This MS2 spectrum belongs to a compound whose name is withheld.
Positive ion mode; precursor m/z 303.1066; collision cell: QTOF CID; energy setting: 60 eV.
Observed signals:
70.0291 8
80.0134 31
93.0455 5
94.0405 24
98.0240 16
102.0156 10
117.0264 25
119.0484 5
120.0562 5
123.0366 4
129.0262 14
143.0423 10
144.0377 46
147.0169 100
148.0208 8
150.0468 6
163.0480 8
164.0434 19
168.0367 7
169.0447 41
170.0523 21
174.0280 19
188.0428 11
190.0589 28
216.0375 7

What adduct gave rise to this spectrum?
[M+H]+
Exact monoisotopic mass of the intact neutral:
302.0991
Q: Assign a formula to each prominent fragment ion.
190.0589 C7H7F3N3+; 170.0523 C7H6F2N3+; 147.0169 C5H2F3N2+; 94.0405 C4H4N3+; 80.0134 C4H2NO+
What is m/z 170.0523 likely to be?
C7H6F2N3+
Lost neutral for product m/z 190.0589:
C5H7NO2
Deduce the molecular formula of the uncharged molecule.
C12H13F3N4O2
IHD?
7
Any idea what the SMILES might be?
CC(C)N1C(=O)CC(Nc2nccc(C(F)(F)F)n2)C1=O
